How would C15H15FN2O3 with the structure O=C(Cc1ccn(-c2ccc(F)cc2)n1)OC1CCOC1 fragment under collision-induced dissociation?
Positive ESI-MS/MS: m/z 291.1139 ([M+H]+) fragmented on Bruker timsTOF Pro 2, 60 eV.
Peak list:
[148.0558,100]
[135.0481,80]
[95.0293,78] C6H4F+
[175.0671,72] C10H8FN2+
[134.0401,28]
[101.0389,26]
[122.0400,26]
[128.0497,22] C9H6N+
[146.0409,18] C9H5FN+
[75.0233,17] C6H3+
[121.0448,14]
[174.0592,14] C10H7FN2+
[108.0372,10]
[74.0153,10] C6H2+
[107.0290,9]
[71.0493,9] C4H7O+
[155.0608,8] C10H7N2+
[173.0518,6] C10H6FN2+
[123.0351,4]
[160.0441,3] C9H5FN2+
